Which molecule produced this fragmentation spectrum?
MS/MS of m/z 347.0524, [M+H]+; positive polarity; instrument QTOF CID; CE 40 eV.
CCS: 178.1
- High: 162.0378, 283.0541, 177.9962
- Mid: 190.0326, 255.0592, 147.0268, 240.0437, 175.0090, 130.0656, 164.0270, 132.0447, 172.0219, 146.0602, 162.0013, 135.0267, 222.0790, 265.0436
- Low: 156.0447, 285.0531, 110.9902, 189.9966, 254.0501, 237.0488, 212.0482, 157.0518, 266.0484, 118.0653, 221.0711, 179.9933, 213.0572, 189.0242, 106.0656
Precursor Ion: C16H15N2O3S2+
Fragments: 283.0541 C15H11N2O2S+, 265.0436 C15H9N2OS+, 255.0592 C14H11N2OS+, 254.0501 C14H10N2OS+, 177.9962 C8H4NO2S+, 162.0013 C8H4NOS+, 135.0267 C8H7S+, 132.0447 C8H6NO+
Formula: C16H14N2O3S2
Rdbe: 11
Groups: amide; benzene ring; furan; thiazole
Smiles: CS(=O)Cc1cccc(NC(=O)c2csc(-c3ccoc3)n2)c1
Name: 2-(furan-3-yl)-N-[3-(methanesulfinylmethyl)phenyl]-1,3-thiazole-4-carboxamide
